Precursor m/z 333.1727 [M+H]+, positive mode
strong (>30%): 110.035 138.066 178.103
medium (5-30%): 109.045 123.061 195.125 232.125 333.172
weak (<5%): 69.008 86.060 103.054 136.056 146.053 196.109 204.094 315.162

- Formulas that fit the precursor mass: C17H21FN4O2 (+1.7 ppm), C14H25ClF4N2 (+3.6 ppm), C17H24N4OS (-5.0 ppm), C20H28S2 (+6.6 ppm), C12H24N6O3S (+7.1 ppm); 42 CHNOPSFCl formulas within 10 ppm
- Elemental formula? C17H21FN4O2
- Which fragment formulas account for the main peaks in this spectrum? 178.103 C11H13FN+; 138.066 C6H8N3O+; 123.061 C8H8F+; 110.035 C4H4N3O+; 109.045 C7H6F+
- Key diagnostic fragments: 109.045 = fluorobenzyl
- Which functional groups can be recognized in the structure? amide, benzene ring, morpholine, aryl fluoride
- 2D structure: CCn1nc(C)c(C(=O)N2CC(C)OC(c3ccc(F)cc3)C2)n1
- Instrument: Bruker timsTOF Pro 2
- CE: stepped 20/40/60 eV
- CCS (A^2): 181.0
